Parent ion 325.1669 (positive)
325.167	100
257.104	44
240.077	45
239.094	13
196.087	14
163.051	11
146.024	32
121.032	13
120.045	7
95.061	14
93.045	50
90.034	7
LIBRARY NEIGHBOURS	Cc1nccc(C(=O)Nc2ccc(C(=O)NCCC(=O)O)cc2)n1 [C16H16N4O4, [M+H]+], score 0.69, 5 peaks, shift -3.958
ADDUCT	[M+H]+
CANDIDATE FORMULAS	C15H29FO2S2 (+1.0 ppm), C18H20N4O2 (+3.1 ppm), C12H22F2N4O4 (-4.0 ppm); 33 CHNOPSFCl formulas within 10 ppm
FORMULA	C18H20N4O2
FRAGMENTS	257.104 C13H13N4O2+; 240.077 C13H10N3O2+; 239.094 C13H11N4O+; 196.087 C12H10N3+; 163.051 C8H7N2O2+; 146.024 C8H4NO2+; 95.061 C5H7N2+; 93.045 C5H5N2+
SMILES	Cc1nccc(C(=O)Nc2ccc(C(=O)NC3CCCC3)cc2)n1
INSTRUMENT	Bruker timsTOF Pro 2
COLLISION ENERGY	stepped 20/40/60 eV
CCS	188.6
